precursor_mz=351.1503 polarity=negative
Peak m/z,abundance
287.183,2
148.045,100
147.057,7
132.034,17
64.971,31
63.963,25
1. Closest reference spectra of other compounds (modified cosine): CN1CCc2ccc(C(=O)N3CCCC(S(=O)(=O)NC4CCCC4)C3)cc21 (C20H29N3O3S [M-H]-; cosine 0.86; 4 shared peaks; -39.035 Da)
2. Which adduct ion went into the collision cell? [M-H]-
3. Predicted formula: C16H24N4O3S
4. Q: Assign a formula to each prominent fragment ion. 148.045 C5H10NO2S-; 147.057 C8H7N2O-; 132.034 C7H4N2O-; 64.971 HO2S-; 63.963 O2S-
5. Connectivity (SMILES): CN(C)c1ncccc1C(=O)N1CC(S(=O)(=O)NC2CCCC2)C1
6. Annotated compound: N-cyclopentyl-1-[2-(dimethylamino)pyridine-3-carbonyl]azetidine-3-sulfonamide
7. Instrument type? Bruker timsTOF Pro 2
8. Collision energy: 40 eV
9. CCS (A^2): 185.5
